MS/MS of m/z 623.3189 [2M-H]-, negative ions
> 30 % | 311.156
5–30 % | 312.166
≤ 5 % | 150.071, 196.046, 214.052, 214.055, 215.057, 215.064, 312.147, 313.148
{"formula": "C14H24N4O2S", "precursor_ion": "C28H47N8O4S2-", "smiles": "Cc1nnc2n1CC(NS(=O)(=O)CC1CCCCC1)CC2", "instrument": "Bruker timsTOF Pro 2", "collision_energy": "20/40/60 eV combined", "ccs": "243.8"}
